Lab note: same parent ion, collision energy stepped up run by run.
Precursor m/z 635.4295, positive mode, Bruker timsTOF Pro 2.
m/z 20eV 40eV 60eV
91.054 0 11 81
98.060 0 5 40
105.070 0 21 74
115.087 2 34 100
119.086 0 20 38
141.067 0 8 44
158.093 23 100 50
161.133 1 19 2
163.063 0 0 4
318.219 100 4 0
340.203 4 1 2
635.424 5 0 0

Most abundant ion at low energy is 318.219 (C18H28N3O2+); at high energy it is 115.087 (C5H11N2O+).
Ion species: [2M+H]+. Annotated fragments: 318.219 C18H28N3O2+, 161.133 C12H17+, 158.093 C6H12N3O2+, 141.067 C6H9N2O2+, 115.087 C5H11N2O+, 98.060 C5H8NO+, 91.054 C7H7+. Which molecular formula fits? C18H27N3O2. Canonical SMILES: CCC(CC)C(NC(=O)NCC1CCC(=O)N1)c1ccccc1.
